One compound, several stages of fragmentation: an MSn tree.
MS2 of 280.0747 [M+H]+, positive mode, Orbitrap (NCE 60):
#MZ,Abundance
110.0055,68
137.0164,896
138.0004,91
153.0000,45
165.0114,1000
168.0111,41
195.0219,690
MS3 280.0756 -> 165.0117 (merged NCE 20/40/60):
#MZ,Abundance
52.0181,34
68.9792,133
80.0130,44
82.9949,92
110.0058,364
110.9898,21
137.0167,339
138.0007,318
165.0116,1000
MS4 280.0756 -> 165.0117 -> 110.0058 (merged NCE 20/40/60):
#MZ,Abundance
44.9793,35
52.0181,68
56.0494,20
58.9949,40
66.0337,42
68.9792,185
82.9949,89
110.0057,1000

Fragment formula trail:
C12H14N3O3S+ -(C5H9NO2)-> C7H5N2OS+ -(C2HNO)-> C5H4NS+
- Elemental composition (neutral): C12H13N3O3S
- 2D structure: CC(C)NC(=O)Nc1nc2cc3c(cc2s1)OCO3
